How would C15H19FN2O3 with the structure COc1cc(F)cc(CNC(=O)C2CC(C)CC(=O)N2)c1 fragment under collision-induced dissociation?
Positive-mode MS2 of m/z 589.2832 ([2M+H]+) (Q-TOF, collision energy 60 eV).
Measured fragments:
intermediate (5-30%): 83.0507 156.0812
dominant (above 30% of base peak): 112.0766 139.0553
